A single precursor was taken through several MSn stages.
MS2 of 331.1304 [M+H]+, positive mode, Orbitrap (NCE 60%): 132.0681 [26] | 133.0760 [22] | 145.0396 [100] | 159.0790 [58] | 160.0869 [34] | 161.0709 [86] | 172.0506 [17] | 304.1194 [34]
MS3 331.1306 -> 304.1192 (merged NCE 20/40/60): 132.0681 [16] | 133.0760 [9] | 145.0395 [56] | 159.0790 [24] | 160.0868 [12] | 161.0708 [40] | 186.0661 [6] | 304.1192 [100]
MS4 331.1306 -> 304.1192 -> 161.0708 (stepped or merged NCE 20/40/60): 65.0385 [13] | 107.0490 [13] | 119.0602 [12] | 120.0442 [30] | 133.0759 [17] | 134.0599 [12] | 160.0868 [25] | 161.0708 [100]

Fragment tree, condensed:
C18H15N6O+ -(CHN)-> C17H14N5O+
Q: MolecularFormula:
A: C18H14N6O
Q: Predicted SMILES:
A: O=C(Nc1ccc(-n2ccnc2)cc1)c1ccc(-n2cnnc2)cc1
